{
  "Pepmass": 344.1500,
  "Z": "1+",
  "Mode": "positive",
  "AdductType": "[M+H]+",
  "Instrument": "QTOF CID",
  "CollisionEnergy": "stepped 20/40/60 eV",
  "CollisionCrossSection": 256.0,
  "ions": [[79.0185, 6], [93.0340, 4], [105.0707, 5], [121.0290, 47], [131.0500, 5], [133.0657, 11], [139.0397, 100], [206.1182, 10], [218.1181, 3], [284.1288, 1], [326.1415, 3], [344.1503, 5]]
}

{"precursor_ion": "C19H22NO5+", "formula": "C19H21NO5", "smiles": "Cc1oc(CN(C)C(=O)CC2CCOc3ccccc32)cc1C(=O)O", "name": "5-{[2-(3,4-dihydro-2H-1-benzopyran-4-yl)-N-methylacetamido]methyl}-2-methylfuran-3-carboxylic acid"}
